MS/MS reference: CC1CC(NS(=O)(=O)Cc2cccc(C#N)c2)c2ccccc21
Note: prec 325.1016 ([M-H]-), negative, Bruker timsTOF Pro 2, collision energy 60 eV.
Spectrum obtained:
63.9622 51 O2S-
77.9658 5 NO2S-
102.0340 11 C7H4N-
116.0500 82 C8H6N-
128.0497 11 C9H6N-
144.0817 4 C10H10N-
174.0377 5
176.0175 100 C9H6NOS-
